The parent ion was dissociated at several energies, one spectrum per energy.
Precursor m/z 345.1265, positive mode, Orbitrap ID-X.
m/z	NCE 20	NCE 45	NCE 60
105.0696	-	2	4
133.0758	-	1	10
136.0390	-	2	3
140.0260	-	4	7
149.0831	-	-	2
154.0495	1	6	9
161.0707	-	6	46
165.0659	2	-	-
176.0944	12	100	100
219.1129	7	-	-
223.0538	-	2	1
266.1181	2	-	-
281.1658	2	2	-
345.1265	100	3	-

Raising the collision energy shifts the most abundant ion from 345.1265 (C18H21N2O3S+) to 176.0944 (C10H12N2O+).
What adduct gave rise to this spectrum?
[M+H]+
For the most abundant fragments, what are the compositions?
176.0944 C10H12N2O+; 161.0707 C9H9N2O+
Neutral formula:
C18H20N2O3S
Connectivity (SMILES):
Cc1cccc(CS(=O)(=O)Nc2ccc3c(c2)CCC(=O)N3C)c1
